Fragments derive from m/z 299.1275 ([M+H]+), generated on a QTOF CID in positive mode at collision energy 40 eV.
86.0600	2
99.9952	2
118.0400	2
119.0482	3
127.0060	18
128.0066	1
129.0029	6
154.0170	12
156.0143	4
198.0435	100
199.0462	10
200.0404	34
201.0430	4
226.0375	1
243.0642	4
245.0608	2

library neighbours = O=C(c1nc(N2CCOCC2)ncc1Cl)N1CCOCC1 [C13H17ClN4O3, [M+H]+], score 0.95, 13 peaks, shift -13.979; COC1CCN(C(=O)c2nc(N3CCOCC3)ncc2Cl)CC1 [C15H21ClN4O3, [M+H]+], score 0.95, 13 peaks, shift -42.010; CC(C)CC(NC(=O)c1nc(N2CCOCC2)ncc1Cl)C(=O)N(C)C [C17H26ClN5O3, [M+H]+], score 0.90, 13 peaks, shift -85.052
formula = C13H19ClN4O2
smiles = C1COCCN1c1ncc(Cl)c(C(=O)NC(C)(C)C)n1
